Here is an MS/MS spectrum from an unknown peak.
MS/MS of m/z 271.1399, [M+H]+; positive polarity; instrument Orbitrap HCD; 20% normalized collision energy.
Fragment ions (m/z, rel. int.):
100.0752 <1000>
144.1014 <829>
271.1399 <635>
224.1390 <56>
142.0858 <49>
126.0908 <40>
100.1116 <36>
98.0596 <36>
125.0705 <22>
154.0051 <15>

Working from [M+H]+: M = 271.1399 - 1.0073 = 270.1326 Da.
With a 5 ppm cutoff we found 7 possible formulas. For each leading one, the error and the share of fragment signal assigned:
C9H20F2N4OS +0.1 ppm, 53%
C11H18N4O4 -0.7 ppm, 99%
C8H19FN4O5 -4.9 ppm, 90%
Note: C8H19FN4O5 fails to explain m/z 224.1390, but C11H18N4O4 accounts for it as C11H18N3O2+.
On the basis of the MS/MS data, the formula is C11H18N4O4 (-0.7 ppm; 5 rings and double bonds).
Can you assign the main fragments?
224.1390 C11H18N3O2+, loss of HNO2
144.1014 C7H14NO2+, loss of C4H5N3O2
142.0858 C7H12NO2+, loss of C4H7N3O2
126.0908 C7H12NO+, loss of C4H7N3O3
100.1116 C6H14N+, loss of C5H5N3O4
100.0752 C5H10NO+, loss of C6H9N3O3; methylene-morpholinium
98.0596 C5H8NO+, loss of C6H11N3O3
Fragmentation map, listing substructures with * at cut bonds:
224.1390 *c1cnc(C)n1CC(O)CN1CCOCC1
144.1014 *CC(O)CN1CCOCC1
142.0858 *CC(O)CN1CCOCC1
126.0908 *CC(*)CN1CCOCC1
Identification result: Morinidazole (R enantiomer) (C11H18N4O4) with SMILES Cc1ncc([N+](=O)[O-])n1CC(O)CN1CCOCC1.
Into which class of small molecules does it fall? Azoles / Imidazoles
